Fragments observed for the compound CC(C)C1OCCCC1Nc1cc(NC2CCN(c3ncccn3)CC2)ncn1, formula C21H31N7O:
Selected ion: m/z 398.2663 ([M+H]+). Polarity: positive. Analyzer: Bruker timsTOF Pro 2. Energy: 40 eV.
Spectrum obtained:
162.1031 999
398.2664 573
108.0560 534
134.0715 169
272.1619 163
237.1712 91
249.1711 90
127.1119 76
71.0496 68
111.0671 35
109.1019 35
160.0874 22
Ion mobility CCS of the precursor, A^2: 211.4
